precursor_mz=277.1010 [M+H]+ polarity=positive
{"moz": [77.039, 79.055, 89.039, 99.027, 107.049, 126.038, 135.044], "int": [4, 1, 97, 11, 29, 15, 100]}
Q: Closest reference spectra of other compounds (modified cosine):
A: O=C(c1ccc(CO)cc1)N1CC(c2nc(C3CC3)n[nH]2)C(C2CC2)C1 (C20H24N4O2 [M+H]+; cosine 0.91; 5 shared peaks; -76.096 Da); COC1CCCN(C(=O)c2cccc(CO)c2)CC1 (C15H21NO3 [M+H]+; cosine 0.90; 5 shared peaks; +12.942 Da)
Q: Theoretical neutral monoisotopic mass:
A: 276.0932
Q: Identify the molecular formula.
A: C14H16N2O2S
Q: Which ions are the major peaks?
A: 135.044 C8H7O2+; 107.049 C7H7O+; 89.039 C7H5+
Q: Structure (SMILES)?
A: CCc1cnc(CNC(=O)c2cccc(CO)c2)s1
Q: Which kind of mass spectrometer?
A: Bruker timsTOF Pro 2
Q: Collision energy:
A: 40 eV
Q: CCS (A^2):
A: 169.0
